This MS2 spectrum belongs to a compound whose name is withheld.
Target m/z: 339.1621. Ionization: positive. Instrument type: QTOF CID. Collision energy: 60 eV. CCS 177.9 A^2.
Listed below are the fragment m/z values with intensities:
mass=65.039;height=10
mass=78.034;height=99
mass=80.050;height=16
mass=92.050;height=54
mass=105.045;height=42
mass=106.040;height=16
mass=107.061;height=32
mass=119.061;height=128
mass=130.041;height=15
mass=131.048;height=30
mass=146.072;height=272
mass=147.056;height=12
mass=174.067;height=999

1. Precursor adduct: [M+H]+
2. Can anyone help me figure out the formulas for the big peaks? 174.067 C9H8N3O+; 78.034 C5H4N+
3. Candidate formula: C19H19FN4O
4. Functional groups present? amide; benzene ring; pyrrolidine; pyrazole; pyrimidine; aryl fluoride
5. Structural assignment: Cc1cc(C)n2ncc(C(=O)N3CCCC3c3ccc(F)cc3)c2n1
